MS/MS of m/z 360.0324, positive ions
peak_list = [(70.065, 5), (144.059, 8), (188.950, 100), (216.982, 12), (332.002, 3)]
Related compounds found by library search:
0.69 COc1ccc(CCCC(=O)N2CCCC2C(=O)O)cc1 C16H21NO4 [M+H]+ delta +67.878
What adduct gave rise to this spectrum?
[M+H]+
Formula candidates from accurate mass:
C9H15Cl2F4N3OS (+0.6 ppm), C10H14ClNO11 (-1.2 ppm), C15H10ClN5O2S (+2.1 ppm), C14H15Cl2N3O2S (-3.0 ppm), C14H12Cl2FN3O3 (+3.2 ppm); 70 CHNOPSFCl formulas within 5 ppm
Elemental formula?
C14H15Cl2N3O2S
Looking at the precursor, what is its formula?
C14H16Cl2N3O2S+
Which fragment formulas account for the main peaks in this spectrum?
332.002 C12H12Cl2N3O2S+; 216.982 C9H7Cl2O2+; 188.950 C7H3Cl2O2+; 144.059 C5H10N3S+
Losses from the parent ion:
C2H4 (ethylene) to 332.002
Give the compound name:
3,5-dichloro-4-ethoxy-N-(5-isopropyl-1,3,4-thiadiazol-2-yl)benzamide
Please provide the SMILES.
CCOc1c(Cl)cc(C(=O)Nc2nnc(C(C)C)s2)cc1Cl
Instrument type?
Orbitrap ID-X
Energy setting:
NCE 45
